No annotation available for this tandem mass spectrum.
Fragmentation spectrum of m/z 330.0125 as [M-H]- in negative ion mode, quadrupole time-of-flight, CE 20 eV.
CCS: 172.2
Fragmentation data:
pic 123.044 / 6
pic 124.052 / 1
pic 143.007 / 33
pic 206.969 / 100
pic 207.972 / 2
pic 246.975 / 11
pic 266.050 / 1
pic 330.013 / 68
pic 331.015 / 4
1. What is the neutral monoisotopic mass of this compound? 331.0194
2. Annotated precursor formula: C12H10ClFN3O3S-
3. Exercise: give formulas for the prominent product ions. 206.969 C7H5ClFO2S-; 143.007 C7H5ClF-
4. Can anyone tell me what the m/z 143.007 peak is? C7H5ClF-
5. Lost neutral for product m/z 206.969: C5H5N3O
6. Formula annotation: C12H11ClFN3O3S
7. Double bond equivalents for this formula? 8
8. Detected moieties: sulfonamide, benzene ring, aryl fluoride, aryl chloride
9. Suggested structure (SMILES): O=S(=O)(Cc1ccc(F)c(Cl)c1)Nc1noc(C2CC2)n1
